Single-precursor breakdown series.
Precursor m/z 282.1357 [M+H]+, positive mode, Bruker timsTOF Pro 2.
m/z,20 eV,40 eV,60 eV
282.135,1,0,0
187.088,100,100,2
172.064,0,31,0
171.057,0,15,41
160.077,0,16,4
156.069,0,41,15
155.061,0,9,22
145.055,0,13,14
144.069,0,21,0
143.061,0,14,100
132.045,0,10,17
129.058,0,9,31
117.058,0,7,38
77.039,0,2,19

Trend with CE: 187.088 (C11H11N2O+) dominant early, 143.061 (C9H7N2+) dominant late.
Question: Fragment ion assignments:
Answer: 187.088 C11H11N2O+; 172.064 C8H6N5+; 171.057 C10H7N2O+; 156.069 C10H8N2+; 155.061 C10H7N2+; 144.069 C9H8N2+; 143.061 C9H7N2+; 77.039 C6H5+
Question: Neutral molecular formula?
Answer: C15H15N5O
Question: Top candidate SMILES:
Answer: COc1ccc(-n2ccc(CNc3cnccn3)n2)cc1
